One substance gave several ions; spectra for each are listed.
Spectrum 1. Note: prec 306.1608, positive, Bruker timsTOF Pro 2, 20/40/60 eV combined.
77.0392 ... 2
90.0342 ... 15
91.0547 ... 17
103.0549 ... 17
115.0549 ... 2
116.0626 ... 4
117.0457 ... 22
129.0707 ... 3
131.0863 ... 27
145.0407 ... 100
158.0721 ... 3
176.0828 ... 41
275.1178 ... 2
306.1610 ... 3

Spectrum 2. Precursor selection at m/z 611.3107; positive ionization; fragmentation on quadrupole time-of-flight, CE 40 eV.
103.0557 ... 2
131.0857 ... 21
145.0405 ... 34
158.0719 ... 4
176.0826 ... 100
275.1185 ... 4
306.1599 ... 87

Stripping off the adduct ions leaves 305.1535 from 306.1608 as [M+H]+; 305.1517 from 611.3107 as [2M+H]+.
FORMULA	C19H19N3O
FRAGMENTS	from the [M+H]+ precursor, 176.0828 C9H10N3O+; 145.0407 C8H5N2O+; 131.0863 C10H11+; 117.0457 C7H5N2+; 91.0547 C7H7+
SMILES	CN(CC1(c2ccccc2)CC1)C(=O)c1cccc2cn[nH]c12
